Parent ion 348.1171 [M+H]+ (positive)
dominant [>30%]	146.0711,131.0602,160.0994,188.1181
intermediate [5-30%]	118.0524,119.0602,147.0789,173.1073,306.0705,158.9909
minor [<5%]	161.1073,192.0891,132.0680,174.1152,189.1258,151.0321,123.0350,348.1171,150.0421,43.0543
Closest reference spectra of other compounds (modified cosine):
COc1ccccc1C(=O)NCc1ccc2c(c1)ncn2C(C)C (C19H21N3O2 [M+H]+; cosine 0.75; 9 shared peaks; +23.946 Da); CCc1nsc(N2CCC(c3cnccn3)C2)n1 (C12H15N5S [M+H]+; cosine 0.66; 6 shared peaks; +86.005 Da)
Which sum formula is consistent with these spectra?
C17H18FN3O2S
Best-matching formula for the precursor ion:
C17H19FN3O2S+
Substructure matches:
sulfonamide; benzene ring; imidazole; aryl fluoride
Putative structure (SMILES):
CCCn1cnc2cc(CNS(=O)(=O)c3ccc(F)cc3)ccc21
Identify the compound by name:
4-FLUORO-N-[(1-PROPYL-1H-1,3-BENZODIAZOL-5-YL)METHYL]BENZENE-1-SULFONAMIDE
Which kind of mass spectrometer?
Orbitrap ID-X
CE:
60% (normalized)
